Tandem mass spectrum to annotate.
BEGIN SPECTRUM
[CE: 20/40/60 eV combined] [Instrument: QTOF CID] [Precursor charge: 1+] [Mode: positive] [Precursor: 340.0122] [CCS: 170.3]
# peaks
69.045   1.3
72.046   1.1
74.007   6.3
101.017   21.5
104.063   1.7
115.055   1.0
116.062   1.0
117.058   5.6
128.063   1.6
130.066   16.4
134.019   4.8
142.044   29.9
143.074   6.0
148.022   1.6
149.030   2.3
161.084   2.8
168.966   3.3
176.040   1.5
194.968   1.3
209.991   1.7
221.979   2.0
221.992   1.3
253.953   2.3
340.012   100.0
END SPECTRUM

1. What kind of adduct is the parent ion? [M+H]+
2. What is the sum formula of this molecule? C13H14BrN3OS
3. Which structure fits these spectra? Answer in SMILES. Cc1nsc(N2CCOC(c3cccc(Br)c3)C2)n1
